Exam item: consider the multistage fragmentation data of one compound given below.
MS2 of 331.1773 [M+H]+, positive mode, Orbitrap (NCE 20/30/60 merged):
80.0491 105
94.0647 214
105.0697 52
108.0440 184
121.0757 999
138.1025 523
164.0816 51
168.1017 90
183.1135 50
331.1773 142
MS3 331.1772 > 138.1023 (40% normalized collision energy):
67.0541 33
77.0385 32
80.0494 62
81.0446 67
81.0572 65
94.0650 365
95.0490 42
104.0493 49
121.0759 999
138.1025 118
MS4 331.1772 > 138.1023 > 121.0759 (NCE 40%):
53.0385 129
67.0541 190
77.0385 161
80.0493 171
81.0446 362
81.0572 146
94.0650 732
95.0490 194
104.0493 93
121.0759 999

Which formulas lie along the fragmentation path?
C17H23N4O3+ -(C10H11NO3)-> C7H12N3+ -(H3N)-> C7H9N2+
Which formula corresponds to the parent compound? C17H22N4O3. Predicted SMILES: CCOc1ccc(NC(=O)NC2CCc3[nH]ncc3C2)cc1OC.
